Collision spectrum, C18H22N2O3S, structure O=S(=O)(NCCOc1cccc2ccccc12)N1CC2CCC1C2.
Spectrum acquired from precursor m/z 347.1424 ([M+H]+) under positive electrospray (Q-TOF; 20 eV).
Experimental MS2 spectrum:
mz = np.array([347.143, 279.080, 267.080, 203.086, 198.092, 188.108, 186.092, 183.081, 160.043, 145.065, 135.023, 123.023, 98.097, 96.081, 81.071])
intensity = np.array([47, 2, 3, 100, 3, 2, 5, 3, 5, 11, 4, 5, 2, 3, 6])
Ion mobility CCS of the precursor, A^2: 172.0
